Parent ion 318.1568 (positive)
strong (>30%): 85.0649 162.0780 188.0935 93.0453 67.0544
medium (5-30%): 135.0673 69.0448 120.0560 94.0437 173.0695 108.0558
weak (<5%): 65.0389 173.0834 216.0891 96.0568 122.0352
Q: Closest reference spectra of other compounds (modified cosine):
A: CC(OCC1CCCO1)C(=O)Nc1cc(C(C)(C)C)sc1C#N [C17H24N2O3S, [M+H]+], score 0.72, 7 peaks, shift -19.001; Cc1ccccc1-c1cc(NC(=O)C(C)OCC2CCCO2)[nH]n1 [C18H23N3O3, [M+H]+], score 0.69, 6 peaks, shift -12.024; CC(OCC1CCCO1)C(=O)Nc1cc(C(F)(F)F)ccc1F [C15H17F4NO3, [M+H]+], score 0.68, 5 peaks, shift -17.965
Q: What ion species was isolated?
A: [M+H]+
Q: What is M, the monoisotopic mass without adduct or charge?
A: 317.1488
Q: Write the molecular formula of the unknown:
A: C15H19N5O3
Q: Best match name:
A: 2-[(oxolan-2-yl)methoxy]-N-[4-(1H-pyrazol-1-yl)pyrimidin-5-yl]propanamide
Q: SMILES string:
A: CC(OCC1CCCO1)C(=O)Nc1cncnc1-n1cccn1
Q: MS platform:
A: Bruker timsTOF Pro 2
Q: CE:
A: 40 eV
Q: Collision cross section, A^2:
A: 173.4
